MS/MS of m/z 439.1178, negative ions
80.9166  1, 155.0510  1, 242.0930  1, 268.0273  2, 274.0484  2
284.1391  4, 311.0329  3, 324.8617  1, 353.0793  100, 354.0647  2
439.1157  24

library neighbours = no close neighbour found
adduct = [M-H]-
formula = C22H21ClN4O4
precursor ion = C22H20ClN4O4-
smiles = c1(-c2nc(-c3cccc4c3ccn4CCCC(=O)O)no2)cnc(OC(C)C)c(Cl)c1
instrument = Orbitrap ID-X
collision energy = NCE 20
